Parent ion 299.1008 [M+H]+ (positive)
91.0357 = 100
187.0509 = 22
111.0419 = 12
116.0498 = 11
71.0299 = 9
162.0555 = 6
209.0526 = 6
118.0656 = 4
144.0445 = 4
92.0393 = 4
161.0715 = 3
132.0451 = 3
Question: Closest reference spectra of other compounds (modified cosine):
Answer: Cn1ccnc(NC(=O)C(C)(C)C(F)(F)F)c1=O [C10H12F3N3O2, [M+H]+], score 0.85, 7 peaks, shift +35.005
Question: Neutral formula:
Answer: C14H13F3N2O2
Question: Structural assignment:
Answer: C(=O)(Nc1nc(-c2ccccc2)co1)C(C)(C)C(F)(F)F
Question: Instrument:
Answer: Bruker timsTOF Pro 2
Question: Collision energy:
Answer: 40 eV
Question: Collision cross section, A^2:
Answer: 164.6
